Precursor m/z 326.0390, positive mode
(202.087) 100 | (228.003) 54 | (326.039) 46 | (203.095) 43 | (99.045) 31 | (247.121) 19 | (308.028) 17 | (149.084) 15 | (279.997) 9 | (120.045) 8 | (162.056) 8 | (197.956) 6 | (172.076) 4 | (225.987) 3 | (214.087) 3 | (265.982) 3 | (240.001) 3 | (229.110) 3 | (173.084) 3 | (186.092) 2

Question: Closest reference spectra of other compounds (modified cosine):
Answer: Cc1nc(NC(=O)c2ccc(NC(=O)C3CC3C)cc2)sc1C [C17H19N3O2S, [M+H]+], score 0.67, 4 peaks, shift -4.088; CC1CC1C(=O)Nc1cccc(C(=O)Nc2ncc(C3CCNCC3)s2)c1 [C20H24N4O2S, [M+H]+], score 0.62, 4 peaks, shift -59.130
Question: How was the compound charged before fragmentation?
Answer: [M+H]+
Question: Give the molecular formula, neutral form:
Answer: C14H16BrNO3
Question: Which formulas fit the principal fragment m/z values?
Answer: 247.121 C14H17NO3+; 228.003 C9H11BrNO+; 203.095 C12H13NO2+; 202.087 C12H12NO2+; 99.045 C5H7O2+
Question: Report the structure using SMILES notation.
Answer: C1CC(C(=O)N2CC(C)Oc3ccc(Br)cc32)CO1
Question: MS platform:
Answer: Bruker timsTOF Pro 2
Question: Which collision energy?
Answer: 20/40/60 eV combined
Question: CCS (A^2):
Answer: 163.1
